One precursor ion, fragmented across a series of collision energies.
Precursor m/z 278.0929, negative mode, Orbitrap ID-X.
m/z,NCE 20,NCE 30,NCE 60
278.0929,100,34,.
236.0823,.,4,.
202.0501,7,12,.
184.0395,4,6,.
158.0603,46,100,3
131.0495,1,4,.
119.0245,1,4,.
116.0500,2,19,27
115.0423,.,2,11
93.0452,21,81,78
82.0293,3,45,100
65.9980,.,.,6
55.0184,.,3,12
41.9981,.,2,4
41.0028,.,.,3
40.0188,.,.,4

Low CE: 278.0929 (C16H12N3O2-) most intense. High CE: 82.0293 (C4H4NO-) most intense.
1. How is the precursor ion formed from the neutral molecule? [M-H]-
2. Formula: C16H13N3O2
3. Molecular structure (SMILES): c1cnccc1NC(=O)c1c(-c2ccccc2)noc1C
